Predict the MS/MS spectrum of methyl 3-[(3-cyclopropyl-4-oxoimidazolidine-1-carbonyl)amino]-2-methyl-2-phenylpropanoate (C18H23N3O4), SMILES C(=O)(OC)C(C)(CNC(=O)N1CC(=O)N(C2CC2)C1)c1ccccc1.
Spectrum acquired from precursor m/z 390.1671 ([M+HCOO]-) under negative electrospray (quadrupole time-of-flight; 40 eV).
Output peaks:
m/z | RelativeIntensity | ion
131.0480 | 5 | 
133.0654 | 7 | C9H9O-
142.1722 | 4 | 
163.0713 | 57 | 
163.0763 | 100 | C10H11O2-
185.1105 | 17 | 
187.1294 | 4 | 
203.0088 | 4 | 
361.0339 | 4 | 
CCS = 193.8
